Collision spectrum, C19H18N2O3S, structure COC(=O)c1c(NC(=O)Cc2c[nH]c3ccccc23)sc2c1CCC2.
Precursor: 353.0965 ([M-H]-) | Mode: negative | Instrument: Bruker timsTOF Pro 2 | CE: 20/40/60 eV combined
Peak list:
mz,intensity
107.9912,22
130.0661,25
136.0227,147
148.0227,25
164.0179,499
169.0326,33
196.0438,36
321.0708,116
353.0965,999
